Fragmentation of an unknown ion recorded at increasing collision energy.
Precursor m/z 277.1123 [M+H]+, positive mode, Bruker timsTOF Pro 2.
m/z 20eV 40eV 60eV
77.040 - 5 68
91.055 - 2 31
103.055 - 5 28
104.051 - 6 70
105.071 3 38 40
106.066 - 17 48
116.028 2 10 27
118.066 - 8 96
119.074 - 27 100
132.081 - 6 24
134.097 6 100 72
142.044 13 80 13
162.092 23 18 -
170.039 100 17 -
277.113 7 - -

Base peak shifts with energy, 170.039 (C6H8N3OS+) first, then 119.074 (C8H9N+) at the top of the ramp.
Best-fit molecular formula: C13H16N4OS
Which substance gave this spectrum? N-methyl-2-[(4-methyl-4H-1,2,4-triazol-3-yl)sulfanyl]-N-phenylpropanamide
Give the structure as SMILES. CC(Sc1nncn1C)C(=O)N(C)c1ccccc1
